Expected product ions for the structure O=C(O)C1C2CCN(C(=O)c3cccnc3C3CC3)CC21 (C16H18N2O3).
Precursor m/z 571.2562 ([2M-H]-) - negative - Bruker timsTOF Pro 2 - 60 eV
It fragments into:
{"mz": [285.124,118.066,239.119,241.135,144.045,199.087,213.104,185.071,212.108,122.060,160.076,116.050], "intensity": [100,45,26,20,12,9,8,6,4,4,3,3]}
Collision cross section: 241.1
